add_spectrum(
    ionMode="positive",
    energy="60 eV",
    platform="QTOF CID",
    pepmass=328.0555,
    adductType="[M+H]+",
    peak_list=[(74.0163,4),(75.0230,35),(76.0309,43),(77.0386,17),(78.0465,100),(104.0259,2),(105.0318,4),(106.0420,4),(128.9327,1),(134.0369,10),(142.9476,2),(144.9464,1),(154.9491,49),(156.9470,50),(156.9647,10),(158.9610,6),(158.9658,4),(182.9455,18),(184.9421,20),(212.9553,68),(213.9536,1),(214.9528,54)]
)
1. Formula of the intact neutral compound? C14H18BrNO3
2. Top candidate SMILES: CC1CN(Cc2cc3c(cc2Br)OCO3)CC(C)O1
